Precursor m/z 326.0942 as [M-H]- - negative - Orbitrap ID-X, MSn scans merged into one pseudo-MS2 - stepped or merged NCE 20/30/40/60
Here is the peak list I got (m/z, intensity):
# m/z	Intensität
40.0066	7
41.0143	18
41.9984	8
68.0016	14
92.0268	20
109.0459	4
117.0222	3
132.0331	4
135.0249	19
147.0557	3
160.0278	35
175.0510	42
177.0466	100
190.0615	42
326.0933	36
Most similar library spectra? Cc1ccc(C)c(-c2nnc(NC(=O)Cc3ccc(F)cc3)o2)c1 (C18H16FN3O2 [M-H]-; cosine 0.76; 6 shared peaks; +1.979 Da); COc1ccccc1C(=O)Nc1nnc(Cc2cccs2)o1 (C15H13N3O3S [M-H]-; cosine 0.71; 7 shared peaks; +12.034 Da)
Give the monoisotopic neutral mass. 327.1019
Proposed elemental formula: C17H14FN3O3
Key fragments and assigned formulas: 190.0615 C9H8N3O2-, 175.0510 C9H7N2O2-, 160.0278 C8H4N2O2-
Which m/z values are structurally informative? 41.9984 = cyanate
Structural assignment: COc1cccc(-c2nnc(NC(=O)Cc3ccc(F)cc3)o2)c1
